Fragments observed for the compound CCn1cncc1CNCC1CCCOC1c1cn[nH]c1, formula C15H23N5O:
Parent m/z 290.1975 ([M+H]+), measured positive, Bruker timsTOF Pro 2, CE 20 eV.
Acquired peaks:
# abundant (above 30% of base peak)
109.0765 [C6H9N2+]; 138.1029 [C7H12N3+]; 290.1979 [C15H24N5O+]
# less abundant (5-30%)
97.0766 [C5H9N2+]
Collision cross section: 168.5
